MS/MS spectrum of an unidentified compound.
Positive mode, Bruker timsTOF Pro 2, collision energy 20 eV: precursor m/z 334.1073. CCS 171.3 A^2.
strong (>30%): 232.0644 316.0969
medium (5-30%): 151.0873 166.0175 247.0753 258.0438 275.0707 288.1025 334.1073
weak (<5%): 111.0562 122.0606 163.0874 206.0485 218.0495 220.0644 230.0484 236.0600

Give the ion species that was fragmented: [M+H]+
Neutral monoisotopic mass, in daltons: 333.0993
Precursor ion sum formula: C15H17ClN5O2+
Major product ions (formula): 316.0969 C15H15ClN5O+; 288.1025 C14H15ClN5+; 275.0707 C13H12ClN4O+; 247.0753 C12H12ClN4+; 232.0644 C12H11ClN3+; 166.0175 C7H5ClN3+; 163.0874 C9H11N2O+; 151.0873 C8H11N2O+
Interpret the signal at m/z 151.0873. C8H11N2O+
Neutral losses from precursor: H2O (water) to 316.0969
Which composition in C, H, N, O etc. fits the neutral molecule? C15H16ClN5O2
RDBE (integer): 10
Anyone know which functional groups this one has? alcohol; aniline nitrogen; nitrile; pyridine; piperidine; aryl chloride
Structure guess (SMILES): Cc1noc(CC2(O)CCCN(c3ccc(Cl)c(C#N)n3)C2)n1
